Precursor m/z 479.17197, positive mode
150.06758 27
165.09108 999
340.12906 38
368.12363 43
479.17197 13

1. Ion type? [M+H]+
2. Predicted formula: C25H23FN4O5
3. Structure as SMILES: COc1ccc(CCn2c(=O)c3ncccc3n(CC(=O)Nc3ccc(F)cc3)c2=O)cc1OC
4. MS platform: Orbitrap ID-X
5. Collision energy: 30% (normalized)
